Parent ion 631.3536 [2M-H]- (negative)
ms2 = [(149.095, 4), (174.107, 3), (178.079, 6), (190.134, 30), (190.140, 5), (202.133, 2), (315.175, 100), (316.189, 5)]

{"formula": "C16H21FN6", "fragments": "315.175 C16H20FN6-, 190.134 C11H16N3-, 178.079 C9H9FN3-", "smiles": "CC(C)c1n[nH]c(C2CN(c3cc(F)ncn3)CC2C2CC2)n1", "instrument": "Bruker timsTOF Pro 2", "collision_energy": "60 eV", "ccs": "256.9"}
